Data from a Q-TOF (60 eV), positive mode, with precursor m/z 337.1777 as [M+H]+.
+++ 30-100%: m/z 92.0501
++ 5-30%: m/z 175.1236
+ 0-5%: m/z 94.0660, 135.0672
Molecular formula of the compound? C18H20N6O
Annotation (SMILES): O=C(Nc1ccnc2ccnn12)C1CCCCN1Cc1cccnc1
